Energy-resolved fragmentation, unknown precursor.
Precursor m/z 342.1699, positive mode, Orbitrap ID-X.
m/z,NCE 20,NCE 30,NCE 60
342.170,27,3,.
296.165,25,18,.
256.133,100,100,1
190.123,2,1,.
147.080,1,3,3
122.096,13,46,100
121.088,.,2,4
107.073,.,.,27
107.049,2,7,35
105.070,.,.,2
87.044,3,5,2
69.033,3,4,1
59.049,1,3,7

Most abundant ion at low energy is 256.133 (C16H18NO2+); at high energy it is 122.096 (C8H12N+).
Give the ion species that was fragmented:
[M+H]+
Annotated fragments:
296.165 C19H22NO2+, 256.133 C16H18NO2+, 122.096 C8H12N+, 107.073 C7H9N+, 107.049 C7H7O+
Which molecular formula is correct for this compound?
C20H23NO4
Identify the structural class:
Benzene and substituted derivatives / Phenoxyacetic acid derivatives
Structure, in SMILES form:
Cc1cc(C)cc(NC(=O)Cc2ccc(OC(C)(C)C(=O)O)cc2)c1
Compound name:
Efaproxiral
